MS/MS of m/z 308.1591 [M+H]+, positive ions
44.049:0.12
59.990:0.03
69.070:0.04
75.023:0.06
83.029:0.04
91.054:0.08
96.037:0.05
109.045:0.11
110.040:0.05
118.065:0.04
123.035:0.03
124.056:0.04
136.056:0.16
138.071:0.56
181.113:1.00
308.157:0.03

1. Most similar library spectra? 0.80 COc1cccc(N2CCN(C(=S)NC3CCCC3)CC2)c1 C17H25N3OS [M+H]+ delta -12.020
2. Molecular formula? C16H22FN3S
3. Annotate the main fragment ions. 181.113 C10H14FN2+; 138.071 C8H9FN+; 136.056 C8H7FN+
4. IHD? 7
5. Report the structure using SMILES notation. C1CCCC1NC(=S)N1CCN(c2ccc(F)cc2)CC1
6. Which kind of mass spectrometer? Orbitrap ID-X, MSn scans merged into one pseudo-MS2
7. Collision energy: NCE 15/20/30/40/60 merged
